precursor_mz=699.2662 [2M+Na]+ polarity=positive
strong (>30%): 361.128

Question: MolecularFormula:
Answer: C18H18N4O3
Question: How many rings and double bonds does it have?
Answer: 12
Question: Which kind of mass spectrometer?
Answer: Bruker timsTOF Pro 2
Question: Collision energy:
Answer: 20 eV
Question: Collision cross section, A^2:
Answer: 255.0
